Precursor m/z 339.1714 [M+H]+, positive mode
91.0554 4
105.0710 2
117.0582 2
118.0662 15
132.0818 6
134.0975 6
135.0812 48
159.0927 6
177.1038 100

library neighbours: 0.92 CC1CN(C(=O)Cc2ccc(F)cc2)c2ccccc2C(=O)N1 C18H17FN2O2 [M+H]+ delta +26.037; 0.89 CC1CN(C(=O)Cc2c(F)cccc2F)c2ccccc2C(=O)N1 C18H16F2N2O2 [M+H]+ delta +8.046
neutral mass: 338.1630
formula: C20H22N2O3
fragments: 177.1038 C10H13N2O+; 159.0927 C10H11N2+; 135.0812 C9H11O+; 134.0975 C9H12N+; 118.0662 C8H8N+
smiles: COc1ccc(CC(=O)N2CC(C)NC(=O)c3ccccc32)c(C)c1
name: 1-[2-(4-methoxy-2-methylphenyl)acetyl]-3-methyl-2,3,4,5-tetrahydro-1H-1,4-benzodiazepin-5-one
instrument: Bruker timsTOF Pro 2
collision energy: stepped 20/40/60 eV
ccs: 180.4
